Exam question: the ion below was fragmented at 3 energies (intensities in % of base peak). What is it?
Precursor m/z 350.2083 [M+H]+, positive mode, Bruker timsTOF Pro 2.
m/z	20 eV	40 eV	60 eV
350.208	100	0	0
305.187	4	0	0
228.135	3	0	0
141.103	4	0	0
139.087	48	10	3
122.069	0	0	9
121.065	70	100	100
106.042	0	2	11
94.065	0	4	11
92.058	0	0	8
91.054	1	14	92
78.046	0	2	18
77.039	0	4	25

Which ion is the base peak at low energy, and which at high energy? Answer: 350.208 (C18H28N3O4+) and 121.065 (C8H9O+), respectively.
Fragments: 139.087 C7H11N2O+, 121.065 C8H9O+, 94.065 C6H8N+, 91.054 C7H7+, 78.046 C6H6+, 77.039 C6H5+
Formula: C18H27N3O4
Smiles: C1CC(NC(=O)C(C)OCc2cccc(OC)c2)CCN1CC(N)=O
